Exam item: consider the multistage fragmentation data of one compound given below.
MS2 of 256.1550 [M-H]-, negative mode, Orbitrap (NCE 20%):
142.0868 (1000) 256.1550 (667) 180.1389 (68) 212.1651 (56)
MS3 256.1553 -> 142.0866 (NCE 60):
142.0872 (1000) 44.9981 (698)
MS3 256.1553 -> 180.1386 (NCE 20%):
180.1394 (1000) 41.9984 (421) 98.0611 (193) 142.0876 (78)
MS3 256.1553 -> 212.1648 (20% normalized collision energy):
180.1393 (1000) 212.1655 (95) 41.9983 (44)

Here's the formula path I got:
C13H22NO4- -(C6H10O2)-> C7H12NO2-
C13H22NO4- -(C2H4O3)-> C11H18NO-
C13H22NO4- -(CO2)-> C12H22NO2-
1. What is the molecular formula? C13H23NO4
2. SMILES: COC(C)CCC(=O)N1CCCC(C)(C(=O)O)C1
